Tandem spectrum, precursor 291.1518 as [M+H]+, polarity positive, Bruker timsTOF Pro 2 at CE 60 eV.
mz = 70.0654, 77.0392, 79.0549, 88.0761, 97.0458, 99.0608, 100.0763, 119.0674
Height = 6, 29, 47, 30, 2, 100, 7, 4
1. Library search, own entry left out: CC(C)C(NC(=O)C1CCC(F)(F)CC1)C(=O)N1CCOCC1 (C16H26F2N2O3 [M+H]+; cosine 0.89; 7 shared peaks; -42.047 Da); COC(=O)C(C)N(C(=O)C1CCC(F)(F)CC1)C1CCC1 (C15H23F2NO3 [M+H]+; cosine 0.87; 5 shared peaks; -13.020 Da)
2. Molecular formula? C13H20F2N2O3
3. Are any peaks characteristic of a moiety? 100.0763 = methylene-morpholinium
4. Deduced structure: O=C(NCC(=O)N1CCOCC1)C1CCC(F)(F)CC1
